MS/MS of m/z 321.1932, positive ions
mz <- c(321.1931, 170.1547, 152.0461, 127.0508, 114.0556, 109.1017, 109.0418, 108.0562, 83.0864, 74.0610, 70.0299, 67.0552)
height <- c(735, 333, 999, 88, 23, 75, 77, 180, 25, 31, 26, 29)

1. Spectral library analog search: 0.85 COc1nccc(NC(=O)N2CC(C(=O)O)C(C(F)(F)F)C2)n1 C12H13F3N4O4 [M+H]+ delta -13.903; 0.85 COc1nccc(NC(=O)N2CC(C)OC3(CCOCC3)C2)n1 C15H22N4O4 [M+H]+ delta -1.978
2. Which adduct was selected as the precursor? [M+H]+
3. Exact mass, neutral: 320.1848
4. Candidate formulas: C15H29ClN2O3 (-2.3 ppm), C16H24N4O3 (+3.4 ppm), C14H26F2N4S (+4.1 ppm), C10H25N8O2P (+6.6 ppm), C15H28O7 (+7.6 ppm); 19 CHNOPSFCl formulas within 10 ppm
5. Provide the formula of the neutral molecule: C16H24N4O3
6. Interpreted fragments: 170.1547 C10H20NO+; 152.0461 C6H6N3O2+; 127.0508 C5H7N2O2+; 109.1017 C8H13+; 109.0418 C5H5N2O+; 108.0562 C5H6N3+; 74.0610 C3H8NO+
7. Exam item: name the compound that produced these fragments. 2-cyclohexyl-N-(2-methoxypyrimidin-4-yl)morpholine-4-carboxamide
8. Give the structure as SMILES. O=C(Nc1ccnc(OC)n1)N1CCOC(C2CCCCC2)C1
9. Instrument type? Bruker timsTOF Pro 2
10. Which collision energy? stepped 20/40/60 eV
